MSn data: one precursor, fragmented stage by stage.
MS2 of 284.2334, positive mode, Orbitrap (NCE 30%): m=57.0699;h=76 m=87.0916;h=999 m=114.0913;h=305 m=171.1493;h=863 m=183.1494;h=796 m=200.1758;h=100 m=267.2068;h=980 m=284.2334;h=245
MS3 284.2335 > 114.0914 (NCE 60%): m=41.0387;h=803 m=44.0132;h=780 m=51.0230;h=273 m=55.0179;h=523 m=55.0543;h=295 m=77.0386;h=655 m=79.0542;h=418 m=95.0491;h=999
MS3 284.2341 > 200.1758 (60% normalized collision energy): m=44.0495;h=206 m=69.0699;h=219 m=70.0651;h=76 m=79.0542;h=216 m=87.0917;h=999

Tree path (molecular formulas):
C15H30N3O2+ -(C9H18N2O)-> C6H12NO+
C15H30N3O2+ -(C5H8O)-> C10H22N3O+
Adduct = [M+H]+
Formula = C15H29N3O2
Smiles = CC(C)CC(=O)N1CCN(C(=O)CCCCCN)CC1
